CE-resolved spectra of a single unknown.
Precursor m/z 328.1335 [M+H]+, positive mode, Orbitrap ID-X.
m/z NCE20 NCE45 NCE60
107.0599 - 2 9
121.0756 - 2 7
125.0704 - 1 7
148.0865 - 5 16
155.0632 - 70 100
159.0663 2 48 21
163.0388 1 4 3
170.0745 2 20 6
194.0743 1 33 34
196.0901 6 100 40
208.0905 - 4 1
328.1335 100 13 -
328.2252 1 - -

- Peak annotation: 196.0901 C9H14N3S+, 194.0743 C9H12N3S+, 170.0745 C7H12N3S+, 159.0663 C8H7N4+, 148.0865 C8H10N3+
- What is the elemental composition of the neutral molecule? C15H17N7S
- Structural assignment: CSc1nc(C)cc(N(C)C2CN(c3nccnc3C#N)C2)n1
